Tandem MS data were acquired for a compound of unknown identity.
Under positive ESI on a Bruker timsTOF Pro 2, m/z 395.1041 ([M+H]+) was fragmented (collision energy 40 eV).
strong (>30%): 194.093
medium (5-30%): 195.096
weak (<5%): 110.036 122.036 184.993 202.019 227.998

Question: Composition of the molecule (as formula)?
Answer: C18H20Cl2N4O2
Question: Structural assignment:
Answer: c1(Cl)cc(Cl)c2c(c1)CCN(C(=O)Nc1ccnn1CC1CCOC1)C2
